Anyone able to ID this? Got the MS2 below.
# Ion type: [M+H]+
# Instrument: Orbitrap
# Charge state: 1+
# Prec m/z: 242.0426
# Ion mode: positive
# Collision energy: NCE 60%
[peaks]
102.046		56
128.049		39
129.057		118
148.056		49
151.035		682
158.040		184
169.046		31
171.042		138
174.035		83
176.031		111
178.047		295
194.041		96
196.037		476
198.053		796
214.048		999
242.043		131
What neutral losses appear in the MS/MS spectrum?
CO (carbon monoxide) to 214.048, CO2 (carbon dioxide) to 198.053, CH2O2 (formic acid (or H2O + CO)) to 196.037
Anyone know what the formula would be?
C11H6F3NO2
Structure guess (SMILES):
O=C(O)c1cncc2c(C(F)(F)F)cccc12
What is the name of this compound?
8-(Trifluoromethyl)isoquinoline-4-carboxylic acid
